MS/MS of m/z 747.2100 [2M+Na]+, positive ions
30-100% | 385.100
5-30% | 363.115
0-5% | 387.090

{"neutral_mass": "362.1100", "formula": "C18H19FN2O3S", "instrument": "Bruker timsTOF Pro 2", "collision_energy": "40 eV", "ccs": "270.9"}
